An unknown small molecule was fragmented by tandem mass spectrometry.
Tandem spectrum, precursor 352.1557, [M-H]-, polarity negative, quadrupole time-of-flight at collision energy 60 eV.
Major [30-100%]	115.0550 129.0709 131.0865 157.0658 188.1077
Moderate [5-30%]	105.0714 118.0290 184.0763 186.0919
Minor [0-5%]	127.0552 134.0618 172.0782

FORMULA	C21H23NO4
GROUPS	carboxylic acid; amide; benzene ring
SMILES	N(C)(Cc1ccc(OCC(=O)O)cc1)C(=O)C1CC1c1ccccc1C
